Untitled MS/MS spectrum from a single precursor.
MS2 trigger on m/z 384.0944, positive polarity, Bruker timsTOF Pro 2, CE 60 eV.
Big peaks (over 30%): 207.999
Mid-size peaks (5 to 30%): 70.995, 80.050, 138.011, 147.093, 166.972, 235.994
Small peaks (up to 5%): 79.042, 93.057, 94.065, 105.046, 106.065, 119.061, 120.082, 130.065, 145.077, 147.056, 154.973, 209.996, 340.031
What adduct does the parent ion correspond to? [M+H]+
Assigned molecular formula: C20H18ClN3OS
Annotation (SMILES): Cc1nc(-c2cccc(Cl)c2)sc1C(=O)N1CCCC1c1ccncc1
